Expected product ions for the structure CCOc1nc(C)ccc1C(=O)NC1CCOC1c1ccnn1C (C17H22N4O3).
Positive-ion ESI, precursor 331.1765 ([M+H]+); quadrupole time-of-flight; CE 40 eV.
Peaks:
{"Mz": [136.0400,164.0713,151.0877,108.0452,138.0553,120.0451,136.0766,92.0503,118.0657],
 "i": [100,42,19,7,4,3,3,3,2],
 "annotation": ["C7H6NO2+","C9H10NO2+","C8H11N2O+","C6H6NO+","C7H8NO2+","C7H6NO+","C8H10NO+","C6H6N+","C8H8N+"]}
CCS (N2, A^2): 181.5
